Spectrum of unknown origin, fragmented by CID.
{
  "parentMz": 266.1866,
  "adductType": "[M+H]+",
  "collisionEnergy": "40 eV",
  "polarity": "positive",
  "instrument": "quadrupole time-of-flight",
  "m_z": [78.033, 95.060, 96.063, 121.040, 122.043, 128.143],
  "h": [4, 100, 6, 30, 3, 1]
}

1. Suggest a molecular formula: C14H23N3O2
2. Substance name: 3-(2-hydroxy-2-propylpentyl)-1-(pyridin-4-yl)urea
3. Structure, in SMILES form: CCCC(O)(CCC)CNC(=O)Nc1ccncc1
